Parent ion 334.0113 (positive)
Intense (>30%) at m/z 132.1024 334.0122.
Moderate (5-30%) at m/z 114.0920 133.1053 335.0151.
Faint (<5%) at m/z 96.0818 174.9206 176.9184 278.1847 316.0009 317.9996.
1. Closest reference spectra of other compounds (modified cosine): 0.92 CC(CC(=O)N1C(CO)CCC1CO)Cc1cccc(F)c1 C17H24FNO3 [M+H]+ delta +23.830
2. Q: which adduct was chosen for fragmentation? [M+H]+
3. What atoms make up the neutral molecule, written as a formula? C12H16BrNO3S
4. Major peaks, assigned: 316.0009 C12H15BrNO2S+, 132.1024 C6H14NO2+, 114.0920 C6H12NO+, 96.0818 C6H10N+
5. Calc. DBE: 5
6. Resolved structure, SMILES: C1CC(CO)N(C(=O)Cc2cscc2Br)C1CO
7. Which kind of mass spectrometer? Bruker timsTOF Pro 2
8. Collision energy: 20 eV
9. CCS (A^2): 161.3
